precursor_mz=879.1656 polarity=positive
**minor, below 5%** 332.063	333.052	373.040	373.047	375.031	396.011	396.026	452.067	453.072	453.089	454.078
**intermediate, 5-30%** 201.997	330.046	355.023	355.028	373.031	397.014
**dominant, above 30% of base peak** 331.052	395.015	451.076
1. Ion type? [2M+Na]+
2. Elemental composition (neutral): C18H21FN2O5S2
3. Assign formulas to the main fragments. 201.997 C7H5FNO3S+
4. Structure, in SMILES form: C(C)(C)(C)S(=O)(=O)Cc1cccc(NC(=O)c2ccc(S(N)(=O)=O)c(F)c2)c1
5. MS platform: Bruker timsTOF Pro 2
6. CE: 60 eV
7. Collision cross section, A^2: 281.3
